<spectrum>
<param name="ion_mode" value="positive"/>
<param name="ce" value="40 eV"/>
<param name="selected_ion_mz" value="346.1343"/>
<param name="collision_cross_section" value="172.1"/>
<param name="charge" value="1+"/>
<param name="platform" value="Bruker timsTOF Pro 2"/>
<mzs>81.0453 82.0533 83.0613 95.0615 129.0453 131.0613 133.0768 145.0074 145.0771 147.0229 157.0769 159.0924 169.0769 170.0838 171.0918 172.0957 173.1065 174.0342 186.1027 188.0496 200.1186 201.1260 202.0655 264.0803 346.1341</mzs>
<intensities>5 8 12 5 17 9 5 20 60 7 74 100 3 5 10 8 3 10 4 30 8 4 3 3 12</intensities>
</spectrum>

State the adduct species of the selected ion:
[M+H]+
Candidate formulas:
C12H22ClF2N3O4 (+1.0 ppm), C13H17F6N3O (-1.6 ppm), C16H19N5O2S (+3.1 ppm), C15H21ClF5N (-3.6 ppm); 66 CHNOPSFCl formulas within 10 ppm
What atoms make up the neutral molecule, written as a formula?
C16H19N5O2S
What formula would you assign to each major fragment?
159.0924 C10H11N2+, 157.0769 C10H9N2+, 145.0771 C9H9N2+
Which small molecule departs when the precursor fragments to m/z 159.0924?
C6H9N3O2S
SMILES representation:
n1cn(C)cc1S(=O)(=O)N1CCCN(c2ccc(C#N)cc2)CC1
